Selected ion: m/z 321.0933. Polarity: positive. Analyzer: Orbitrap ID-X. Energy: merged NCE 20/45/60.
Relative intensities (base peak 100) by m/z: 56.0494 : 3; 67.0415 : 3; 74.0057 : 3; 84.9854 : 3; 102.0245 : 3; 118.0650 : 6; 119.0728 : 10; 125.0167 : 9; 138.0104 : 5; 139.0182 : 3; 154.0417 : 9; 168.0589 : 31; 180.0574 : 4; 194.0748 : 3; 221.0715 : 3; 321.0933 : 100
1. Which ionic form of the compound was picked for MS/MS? [M+H]+
2. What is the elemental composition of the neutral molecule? C15H17ClN4S
3. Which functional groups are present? aniline nitrogen, benzene ring, piperazine, aryl chloride
4. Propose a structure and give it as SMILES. Clc1cccc(N2CCN(c3nnc(C4CC4)s3)CC2)c1
